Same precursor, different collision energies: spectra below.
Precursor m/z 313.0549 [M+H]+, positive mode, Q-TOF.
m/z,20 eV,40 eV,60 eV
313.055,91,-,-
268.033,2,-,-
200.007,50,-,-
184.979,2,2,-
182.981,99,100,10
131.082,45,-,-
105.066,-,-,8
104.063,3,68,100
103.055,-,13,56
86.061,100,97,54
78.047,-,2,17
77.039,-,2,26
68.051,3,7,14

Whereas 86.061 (C4H8NO+) is the most intense fragment under gentle conditions, 104.063 (C8H8+) prevails under harsh ones.
Question: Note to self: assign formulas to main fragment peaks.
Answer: 200.007 C8H11BrN+; 182.981 C8H8Br+; 131.082 C5H11N2O2+; 104.063 C8H8+; 103.055 C8H7+; 86.061 C4H8NO+; 78.047 C6H6+; 77.039 C6H5+
Question: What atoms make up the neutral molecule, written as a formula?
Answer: C13H17BrN2O2
Question: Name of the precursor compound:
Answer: N-[1-(2-bromophenyl)ethyl]-4-hydroxypyrrolidine-2-carboxamide
Question: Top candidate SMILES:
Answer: CC(NC(=O)C1CC(O)CN1)c1ccccc1Br
